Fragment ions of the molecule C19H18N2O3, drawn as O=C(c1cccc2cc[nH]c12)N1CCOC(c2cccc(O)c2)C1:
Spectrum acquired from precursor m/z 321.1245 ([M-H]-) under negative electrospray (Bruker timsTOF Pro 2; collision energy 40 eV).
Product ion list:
92.0266   0.12; 93.0342   0.10; 115.0426   0.05; 116.0508   0.90; 121.0286   0.05; 133.0659   0.07; 135.0454   1.00; 144.0454   0.11; 158.0618   0.02; 160.0415   0.38; 160.0768   0.13; 185.0721   0.09
